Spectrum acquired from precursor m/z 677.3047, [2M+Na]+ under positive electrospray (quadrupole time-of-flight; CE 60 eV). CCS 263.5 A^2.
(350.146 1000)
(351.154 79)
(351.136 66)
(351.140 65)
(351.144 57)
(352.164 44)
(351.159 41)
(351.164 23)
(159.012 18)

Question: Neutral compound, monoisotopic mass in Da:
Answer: 327.1583
Question: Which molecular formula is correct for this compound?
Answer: C18H21N3O3
Question: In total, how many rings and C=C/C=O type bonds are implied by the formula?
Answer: 10
